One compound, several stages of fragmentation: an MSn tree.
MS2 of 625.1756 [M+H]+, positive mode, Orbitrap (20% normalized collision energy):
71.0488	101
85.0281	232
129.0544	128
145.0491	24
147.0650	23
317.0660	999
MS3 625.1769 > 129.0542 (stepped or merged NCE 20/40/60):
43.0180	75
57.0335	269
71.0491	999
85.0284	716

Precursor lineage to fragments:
C28H33O16+ -(C22H24O13)-> C6H9O3+
Elemental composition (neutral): C28H32O16. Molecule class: Flavonoids / Flavonoid glycosides. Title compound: Narcissoside. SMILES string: COc1cc(-c2oc3cc(O)cc(O)c3c(=O)c2OC2OC(COC3OC(C)C(O)C(O)C3O)C(O)C(O)C2O)ccc1O.
